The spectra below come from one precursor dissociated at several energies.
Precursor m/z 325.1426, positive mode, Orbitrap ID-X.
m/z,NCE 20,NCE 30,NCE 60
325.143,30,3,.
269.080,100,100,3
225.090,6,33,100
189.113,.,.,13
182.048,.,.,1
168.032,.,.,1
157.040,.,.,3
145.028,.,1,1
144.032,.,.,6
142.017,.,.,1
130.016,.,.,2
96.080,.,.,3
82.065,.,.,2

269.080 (C11H14ClN4O2+) is most intense at low collision energy but is overtaken by 225.090 (C10H14ClN4+) at high collision energy.
adduct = [M+H]+
fragments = 269.080 C11H14ClN4O2+, 225.090 C10H14ClN4+, 189.113 C10H13N4+
formula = C15H21ClN4O2
smiles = CC(C)(C)OC(=O)N1C2CCC1CN(c1ccnc(Cl)n1)C2
